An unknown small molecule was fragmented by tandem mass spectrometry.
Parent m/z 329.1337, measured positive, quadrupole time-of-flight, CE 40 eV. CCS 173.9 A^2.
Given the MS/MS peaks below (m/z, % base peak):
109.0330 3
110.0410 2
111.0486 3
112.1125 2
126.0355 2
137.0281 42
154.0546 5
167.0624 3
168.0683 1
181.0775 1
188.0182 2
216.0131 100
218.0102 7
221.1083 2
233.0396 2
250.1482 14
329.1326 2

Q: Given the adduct [M+H]+, what is the neutral mass? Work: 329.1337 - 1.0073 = 328.1264 Da.
There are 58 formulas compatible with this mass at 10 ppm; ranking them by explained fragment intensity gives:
C15H21FN2O3S +2.2 ppm, 97%
C18H20N2O2S +5.7 ppm, 97%
C9H22FN6O2PS +5.4 ppm, 96%
Fragment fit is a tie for C15H21FN2O3S and C18H20N2O2S. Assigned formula C15H21FN2O3S (+2.2 ppm, RDBE 6).
Explained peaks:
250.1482 C14H19FN2O+, loss of CH3O2S
216.0131 C8H7FNO3S+, loss of C7H15N
Fragmentation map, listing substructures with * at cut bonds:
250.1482 *Nc1cc(C(=O)N2CCCCC2CC)ccc1F
216.0131 *C(=O)c1ccc(F)c(NS(C)(=O)=O)c1
Solution: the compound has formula C15H21FN2O3S and SMILES CCC1CCCCN1C(=O)c1ccc(F)c(NS(C)(=O)=O)c1.
